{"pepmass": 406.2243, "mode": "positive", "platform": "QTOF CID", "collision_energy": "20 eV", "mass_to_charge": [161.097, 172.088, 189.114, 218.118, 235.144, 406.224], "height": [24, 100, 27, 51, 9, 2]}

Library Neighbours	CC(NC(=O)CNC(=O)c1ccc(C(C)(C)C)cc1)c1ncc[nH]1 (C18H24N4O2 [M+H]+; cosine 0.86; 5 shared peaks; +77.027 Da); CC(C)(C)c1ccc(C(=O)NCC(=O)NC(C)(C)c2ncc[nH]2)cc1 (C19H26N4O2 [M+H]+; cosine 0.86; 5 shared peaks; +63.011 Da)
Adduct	[M+H]+
Candidate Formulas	C23H27N5O2 (+1.4 ppm), C15H31N7O4S (+3.0 ppm), C13H34ClFN7O2P (-3.4 ppm), C14H30F3N5O5 (-7.1 ppm), C15H28FN7O5 (+8.5 ppm); 65 CHNOPSFCl formulas within 10 ppm
Formula	C23H27N5O2
Fragments	235.144 C13H19N2O2+; 218.118 C13H16NO2+; 189.114 C10H13N4+; 172.088 C10H10N3+; 161.097 C11H13O+
Smiles	CC(NC(=O)CNC(=O)c1ccc(C(C)(C)C)cc1)c1ccc(-n2cncn2)cc1
